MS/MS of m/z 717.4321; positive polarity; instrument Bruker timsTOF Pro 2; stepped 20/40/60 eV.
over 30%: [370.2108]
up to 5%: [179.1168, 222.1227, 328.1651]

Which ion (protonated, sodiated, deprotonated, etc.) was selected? [2M+Na]+. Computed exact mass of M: 347.2209. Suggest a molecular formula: C19H29N3O3. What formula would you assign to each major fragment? 370.2108 C19H29N3NaO3+. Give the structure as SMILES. CCNC(=O)C1CCCN(C(=O)NCc2ccccc2OC(C)C)C1. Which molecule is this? N3-ethyl-N1-{[2-(propan-2-yloxy)phenyl]methyl}piperidine-1,3-dicarboxamide.
